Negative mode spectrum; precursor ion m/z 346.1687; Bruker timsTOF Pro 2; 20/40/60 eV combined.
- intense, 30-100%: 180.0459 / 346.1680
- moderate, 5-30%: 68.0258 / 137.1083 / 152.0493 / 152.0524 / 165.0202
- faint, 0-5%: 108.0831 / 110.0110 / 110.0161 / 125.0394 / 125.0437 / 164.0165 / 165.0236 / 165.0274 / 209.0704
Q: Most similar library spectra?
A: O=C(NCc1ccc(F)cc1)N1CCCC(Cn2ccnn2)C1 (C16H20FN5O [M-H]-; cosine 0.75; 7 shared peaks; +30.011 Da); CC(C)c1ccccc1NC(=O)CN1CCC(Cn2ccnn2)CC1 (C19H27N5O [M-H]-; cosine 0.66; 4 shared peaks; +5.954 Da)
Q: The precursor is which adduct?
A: [M-H]-
Q: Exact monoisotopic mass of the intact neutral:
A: 347.1758
Q: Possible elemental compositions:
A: C17H22FN5O2 (+0.6 ppm), C20H21N5O (+3.9 ppm), C12H25N7O3S (+5.8 ppm); 37 CHNOPSFCl formulas within 10 ppm
Q: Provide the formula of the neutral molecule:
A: C17H22FN5O2
Q: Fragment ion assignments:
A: 152.0524 C8H7FNO-, 137.1083 C8H13N2-, 68.0258 C2H2N3-
Q: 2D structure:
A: COc1cc(F)cc(CNC(=O)N2CCCC(Cn3ccnn3)C2)c1
Q: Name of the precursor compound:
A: N-[(3-fluoro-5-methoxyphenyl)methyl]-3-[(1H-1,2,3-triazol-1-yl)methyl]piperidine-1-carboxamide
